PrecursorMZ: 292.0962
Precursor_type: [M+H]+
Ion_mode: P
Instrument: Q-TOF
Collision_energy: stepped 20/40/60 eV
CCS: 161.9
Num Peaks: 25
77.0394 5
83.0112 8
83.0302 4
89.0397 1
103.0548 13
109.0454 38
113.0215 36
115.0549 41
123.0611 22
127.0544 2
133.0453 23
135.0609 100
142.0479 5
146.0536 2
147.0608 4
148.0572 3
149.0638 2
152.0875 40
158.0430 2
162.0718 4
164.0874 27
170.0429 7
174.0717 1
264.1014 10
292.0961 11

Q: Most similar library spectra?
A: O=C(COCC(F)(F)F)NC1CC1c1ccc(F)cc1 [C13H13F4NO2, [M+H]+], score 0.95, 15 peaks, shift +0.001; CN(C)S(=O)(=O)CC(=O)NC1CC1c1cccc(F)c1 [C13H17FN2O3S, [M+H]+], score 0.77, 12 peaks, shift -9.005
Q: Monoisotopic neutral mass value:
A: 291.0882
Q: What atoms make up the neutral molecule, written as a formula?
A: C13H13F4NO2
Q: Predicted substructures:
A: amide, benzene ring, trifluoromethyl, aryl fluoride
Q: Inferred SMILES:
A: O=C(COCC(F)(F)F)NC1CC1c1cccc(F)c1
